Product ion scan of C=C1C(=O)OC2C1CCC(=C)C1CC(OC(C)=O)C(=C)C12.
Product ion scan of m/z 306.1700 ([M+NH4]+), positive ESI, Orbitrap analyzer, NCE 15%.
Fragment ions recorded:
peak_mz <- c(137.0601, 183.1174, 201.0915, 201.1279, 211.1122, 229.1228, 306.1707)
int <- c(6, 6, 3, 5, 5, 100, 3)
label <- c("C8H9O2+", "C14H15+", "C13H13O2+", "C14H17O+", "C15H15O+", "C15H17O2+", NA)
